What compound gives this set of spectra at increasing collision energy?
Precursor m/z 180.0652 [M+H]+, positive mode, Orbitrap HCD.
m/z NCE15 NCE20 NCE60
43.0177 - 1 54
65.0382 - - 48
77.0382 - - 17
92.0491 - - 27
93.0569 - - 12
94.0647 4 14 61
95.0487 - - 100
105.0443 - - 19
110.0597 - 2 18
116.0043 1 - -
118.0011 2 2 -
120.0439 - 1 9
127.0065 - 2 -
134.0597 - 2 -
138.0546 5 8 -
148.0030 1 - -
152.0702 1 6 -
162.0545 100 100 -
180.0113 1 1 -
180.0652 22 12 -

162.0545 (C9H8NO2+) rules the low-energy spectrum, and 95.0487 (C6H7O+) rules the high-energy one.
Question: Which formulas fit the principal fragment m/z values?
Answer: 162.0545 C9H8NO2+, 110.0597 C6H8NO+, 95.0487 C6H7O+, 94.0647 C6H8N+, 93.0569 C6H7N+, 92.0491 C6H6N+, 77.0382 C6H5+, 43.0177 C2H3O+
Question: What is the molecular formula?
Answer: C9H9NO3
Question: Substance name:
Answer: 3-Acetamidobenzoic acid
Question: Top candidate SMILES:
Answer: CC(=O)Nc1cccc(C(=O)O)c1
